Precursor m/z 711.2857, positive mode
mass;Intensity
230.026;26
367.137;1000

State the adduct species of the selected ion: [2M+Na]+
Formula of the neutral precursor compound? C17H20N4O4
Instrument: Bruker timsTOF Pro 2
Which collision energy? 20/40/60 eV combined
CCS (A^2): 267.5
